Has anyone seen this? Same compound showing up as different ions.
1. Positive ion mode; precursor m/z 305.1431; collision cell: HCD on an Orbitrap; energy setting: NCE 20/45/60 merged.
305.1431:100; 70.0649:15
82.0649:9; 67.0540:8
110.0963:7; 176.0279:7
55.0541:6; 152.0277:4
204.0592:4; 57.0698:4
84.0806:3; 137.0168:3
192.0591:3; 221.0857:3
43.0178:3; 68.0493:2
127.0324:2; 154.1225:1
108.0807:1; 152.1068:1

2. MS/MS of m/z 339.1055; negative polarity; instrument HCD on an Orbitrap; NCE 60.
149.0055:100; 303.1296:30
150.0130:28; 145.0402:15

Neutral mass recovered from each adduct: 304.1358 from 305.1431 as [M+H]+; 304.1361 from 339.1055 as [M+Cl]-.
Provide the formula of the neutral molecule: C15H20N4OS
Determine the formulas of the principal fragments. from the [M+H]+ precursor, 176.0279 C8H6N3S+; 110.0963 C7H12N+; 82.0649 C5H8N+; 70.0649 C4H8N+; 67.0540 C5H7+
2D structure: c1cc2sc(NC3CCN(C4CCOCC4)C3)nc2cn1
